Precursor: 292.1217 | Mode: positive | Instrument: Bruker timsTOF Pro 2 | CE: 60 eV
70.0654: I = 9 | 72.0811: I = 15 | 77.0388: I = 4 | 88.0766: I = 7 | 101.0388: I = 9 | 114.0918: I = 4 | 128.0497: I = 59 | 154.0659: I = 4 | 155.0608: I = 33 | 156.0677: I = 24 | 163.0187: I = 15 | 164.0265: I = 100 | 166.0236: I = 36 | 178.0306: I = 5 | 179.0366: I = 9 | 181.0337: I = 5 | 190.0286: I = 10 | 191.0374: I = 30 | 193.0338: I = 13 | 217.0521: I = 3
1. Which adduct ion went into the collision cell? [M+H]+
2. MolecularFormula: C15H18ClN3O
3. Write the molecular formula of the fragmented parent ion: C15H19ClN3O+
4. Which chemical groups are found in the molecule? tertiary amine, benzene ring, pyridine, morpholine, aryl chloride
5. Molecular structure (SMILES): CN1CCOC(CNc2ccnc3c(Cl)cccc23)C1
